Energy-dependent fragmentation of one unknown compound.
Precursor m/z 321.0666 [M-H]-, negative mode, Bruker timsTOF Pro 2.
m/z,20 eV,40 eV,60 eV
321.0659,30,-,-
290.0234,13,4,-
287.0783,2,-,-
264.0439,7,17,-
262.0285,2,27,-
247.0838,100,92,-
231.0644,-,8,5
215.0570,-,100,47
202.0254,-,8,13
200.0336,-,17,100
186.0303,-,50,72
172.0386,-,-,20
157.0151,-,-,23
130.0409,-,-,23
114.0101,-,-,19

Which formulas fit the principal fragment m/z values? 290.0234 C12H8N3O4S-; 264.0439 C11H10N3O3S-; 262.0285 C11H8N3O3S-; 202.0254 C9H4N3O3-; 186.0303 C9H4N3O2-; 130.0409 C7H4N3-. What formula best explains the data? C13H14N4O4S. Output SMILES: CNC(=O)CSc1nc2nc(C)cc(C(=O)OC)c2c(=O)[nH]1.
